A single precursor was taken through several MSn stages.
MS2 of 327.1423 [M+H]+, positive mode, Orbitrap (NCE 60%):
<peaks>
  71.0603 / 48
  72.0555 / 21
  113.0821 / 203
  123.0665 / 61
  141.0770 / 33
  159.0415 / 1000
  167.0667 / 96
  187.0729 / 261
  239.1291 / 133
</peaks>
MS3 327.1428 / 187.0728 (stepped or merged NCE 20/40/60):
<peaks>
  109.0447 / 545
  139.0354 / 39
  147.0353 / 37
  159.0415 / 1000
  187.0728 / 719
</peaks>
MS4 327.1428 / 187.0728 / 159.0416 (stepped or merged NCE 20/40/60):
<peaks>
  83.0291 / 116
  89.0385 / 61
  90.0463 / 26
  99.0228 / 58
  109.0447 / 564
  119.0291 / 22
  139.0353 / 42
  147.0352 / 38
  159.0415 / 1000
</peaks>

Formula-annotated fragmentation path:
C15H18F3N4O+, minus C5H8N4O gives C10H10F3+, minus C2H4 gives C8H6F3+
{"formula": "C15H17F3N4O", "smiles": "Cc1nc(NC(=O)C(C)(C)c2cccc(C(F)(F)F)c2)nn1C", "name": "N-(1,5-dimethyl-1H-1,2,4-triazol-3-yl)-2-methyl-2-[3-(trifluoromethyl)phenyl]propanamide"}
